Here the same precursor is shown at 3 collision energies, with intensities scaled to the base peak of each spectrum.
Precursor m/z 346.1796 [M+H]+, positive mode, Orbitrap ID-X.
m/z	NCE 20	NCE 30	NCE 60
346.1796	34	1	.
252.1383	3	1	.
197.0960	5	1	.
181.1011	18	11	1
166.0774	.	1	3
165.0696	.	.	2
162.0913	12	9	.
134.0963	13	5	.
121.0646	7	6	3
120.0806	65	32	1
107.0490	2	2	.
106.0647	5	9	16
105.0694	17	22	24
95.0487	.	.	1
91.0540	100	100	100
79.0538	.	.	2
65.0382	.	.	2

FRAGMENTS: 181.1011 C14H13+; 162.0913 C10H12NO+; 134.0963 C9H12N+; 120.0806 C8H10N+; 106.0647 C7H8N+; 105.0694 C8H9+; 91.0540 C7H7+
FORMULA: C23H23NO2
SMILES: CC(Oc1ccccc1)C(=O)N(Cc1ccccc1)Cc1ccccc1
